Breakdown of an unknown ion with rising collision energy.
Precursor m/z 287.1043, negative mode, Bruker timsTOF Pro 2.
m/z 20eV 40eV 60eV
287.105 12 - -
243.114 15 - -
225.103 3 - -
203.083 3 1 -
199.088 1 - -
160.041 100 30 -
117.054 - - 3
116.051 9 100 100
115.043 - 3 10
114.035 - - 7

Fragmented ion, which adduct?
[M-H]-
Fragment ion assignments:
243.114 C14H15N2O2-, 116.051 C8H6N-, 115.043 C8H5N-
MolecularFormula:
C15H16N2O4
Structure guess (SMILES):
O=C(O)CC1CN(C(=O)c2cccc3cc[nH]c23)CCO1
Compound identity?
2-[4-(1H-indole-7-carbonyl)morpholin-2-yl]acetic acid
